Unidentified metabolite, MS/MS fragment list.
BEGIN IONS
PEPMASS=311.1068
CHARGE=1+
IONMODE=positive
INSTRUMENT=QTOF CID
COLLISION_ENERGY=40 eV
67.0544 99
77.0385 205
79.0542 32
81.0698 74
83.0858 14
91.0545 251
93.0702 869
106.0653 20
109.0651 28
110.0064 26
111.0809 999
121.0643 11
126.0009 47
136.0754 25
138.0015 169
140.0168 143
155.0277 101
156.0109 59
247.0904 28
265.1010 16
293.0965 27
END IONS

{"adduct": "[M+H]+", "formula": "C14H18N2O4S", "smiles": "Cc1sc(CNC(=O)C2OCC3CCCC32)nc1C(=O)O"}
